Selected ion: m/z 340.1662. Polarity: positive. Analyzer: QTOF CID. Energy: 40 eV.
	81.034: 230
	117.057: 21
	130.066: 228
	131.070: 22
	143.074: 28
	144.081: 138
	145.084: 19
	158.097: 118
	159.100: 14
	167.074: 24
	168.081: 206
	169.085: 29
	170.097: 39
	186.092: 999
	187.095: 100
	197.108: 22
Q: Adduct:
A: [M+H]+
Q: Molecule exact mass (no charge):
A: 339.1583
Q: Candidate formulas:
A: C16H22FN3O4 (-1.5 ppm), C19H21N3O3 (+1.9 ppm), C17H26NO4P (-3.0 ppm), C14H22ClN7O (+4.4 ppm); 44 CHNOPSFCl formulas within 10 ppm
Q: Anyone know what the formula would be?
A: C19H21N3O3
Q: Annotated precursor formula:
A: C19H22N3O3+
Q: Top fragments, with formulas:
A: 186.092 C12H12NO+, 170.097 C12H12N+, 168.081 C12H10N+, 158.097 C11H12N+, 144.081 C10H10N+, 130.066 C9H8N+, 81.034 C5H5O+
Q: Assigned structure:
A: O=C(CCCc1c[nH]c2ccccc12)NCC(=O)NCc1ccco1
